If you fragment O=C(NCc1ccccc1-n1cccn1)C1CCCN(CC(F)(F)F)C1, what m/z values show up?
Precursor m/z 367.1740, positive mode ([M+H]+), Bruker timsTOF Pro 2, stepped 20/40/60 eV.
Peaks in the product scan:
**intense, above 30% of base peak** 157.077; 166.085 [C7H11F3N+]; 367.175 [C18H22F3N4O+]
**moderate, 5-30%** 110.022 [C3H3F3N+]; 117.058; 130.066; 138.053 [C5H7F3N+]
**faint, below 5%** 174.104
CCS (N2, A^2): 177.7
